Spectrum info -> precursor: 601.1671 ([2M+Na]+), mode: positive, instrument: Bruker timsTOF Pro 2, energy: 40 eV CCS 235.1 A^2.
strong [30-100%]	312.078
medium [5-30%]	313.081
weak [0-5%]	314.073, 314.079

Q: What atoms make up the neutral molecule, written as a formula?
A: C14H15N3O2S
